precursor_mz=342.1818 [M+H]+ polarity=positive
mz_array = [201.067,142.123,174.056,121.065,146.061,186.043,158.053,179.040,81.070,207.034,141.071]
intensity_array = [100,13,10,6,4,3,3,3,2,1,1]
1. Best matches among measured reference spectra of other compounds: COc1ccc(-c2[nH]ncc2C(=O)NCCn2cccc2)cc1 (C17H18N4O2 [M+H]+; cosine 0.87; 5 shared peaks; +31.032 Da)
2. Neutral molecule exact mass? 341.1739
3. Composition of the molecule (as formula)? C19H23N3O3
4. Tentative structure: COc1ccc(-c2n[nH]cc2C(=O)N2CCOC3CCCCC32)cc1
5. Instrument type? Bruker timsTOF Pro 2
6. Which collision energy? 40 eV
7. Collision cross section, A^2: 182.5
